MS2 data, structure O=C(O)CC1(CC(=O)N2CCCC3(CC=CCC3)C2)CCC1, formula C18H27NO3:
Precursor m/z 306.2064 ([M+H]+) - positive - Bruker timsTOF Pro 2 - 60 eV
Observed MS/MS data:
BIG PEAKS (> 30 %): 77.039 [C6H5+],79.055 [C6H7+],81.071 [C6H9+],91.055 [C7H7+],93.070 [C7H9+],105.070 [C8H9+],122.097 [C8H12N+] | MID-SIZE PEAKS (5–30 %): 67.055 [C5H7+],70.066 [C4H8N+],86.061 [C4H8NO+],95.050 [C6H7O+],96.081 [C6H10N+],107.086 [C8H11+],108.083 [C7H10N+],110.061 [C6H8NO+],133.102 [C10H13+],134.098 [C9H12N+],150.128 [C10H16N+],152.144 [C10H18N+]
